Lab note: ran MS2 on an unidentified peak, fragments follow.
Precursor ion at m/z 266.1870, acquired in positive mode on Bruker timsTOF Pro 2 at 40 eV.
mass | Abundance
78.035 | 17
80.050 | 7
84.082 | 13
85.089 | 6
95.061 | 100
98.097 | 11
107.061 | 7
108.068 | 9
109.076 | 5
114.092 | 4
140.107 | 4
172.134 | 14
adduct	[M+H]+
neutral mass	265.1790
precursor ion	C14H24N3O2+
fragments	172.134 C9H18NO2+; 108.068 C6H8N2+; 107.061 C6H7N2+; 98.097 C6H12N+; 95.061 C5H7N2+; 84.082 C5H10N+; 80.050 C5H6N+; 78.035 C5H4N+
formula	C14H23N3O2
rdbe	5
groups	methoxy; tertiary amine; aniline nitrogen; pyridine; morpholine
smiles	COCC1CN(Cc2ccnc(N)c2)CC(C)(C)O1
